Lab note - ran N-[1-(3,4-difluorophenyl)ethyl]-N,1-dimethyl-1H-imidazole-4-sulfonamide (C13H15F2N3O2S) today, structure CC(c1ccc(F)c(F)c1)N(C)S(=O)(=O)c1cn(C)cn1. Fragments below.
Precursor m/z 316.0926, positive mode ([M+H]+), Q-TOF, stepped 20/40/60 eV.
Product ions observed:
**minor (up to 5%)** 141.0518
**moderate (5 to 30%)** 81.0455 82.0531 83.0609 316.0931
**major (over 30%)** 176.0494
CCS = 166.1
